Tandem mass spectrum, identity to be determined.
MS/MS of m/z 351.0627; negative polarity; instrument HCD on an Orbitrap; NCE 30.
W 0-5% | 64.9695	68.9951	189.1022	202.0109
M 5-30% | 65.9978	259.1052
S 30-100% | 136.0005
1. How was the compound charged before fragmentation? [M-H]-
2. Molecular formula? C13H15F3N2O4S
3. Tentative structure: CC(C)CCNS(=O)(=O)c1ccc(-c2cc(C(F)(F)F)on2)o1
4. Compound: N-(3-METHYLBUTYL)-5-[5-(TRIFLUOROMETHYL)-1,2-OXAZOL-3-YL]FURAN-2-SULFONAMIDE
